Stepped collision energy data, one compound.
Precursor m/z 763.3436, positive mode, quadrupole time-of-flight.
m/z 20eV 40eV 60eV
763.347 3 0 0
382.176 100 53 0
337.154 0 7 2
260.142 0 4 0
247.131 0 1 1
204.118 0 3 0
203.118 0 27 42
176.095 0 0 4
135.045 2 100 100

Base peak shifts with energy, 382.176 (C21H24N3O4+) first, then 135.045 (C8H7O2+) at the top of the ramp.
1. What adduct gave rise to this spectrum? [2M+H]+
2. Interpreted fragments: 382.176 C21H24N3O4+; 203.118 C12H15N2O+; 135.045 C8H7O2+
3. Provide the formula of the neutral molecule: C21H23N3O4
4. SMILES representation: O1COc2ccc(CNC(=O)C(C)Nc3ccc(N4CCCC4=O)cc3)cc21
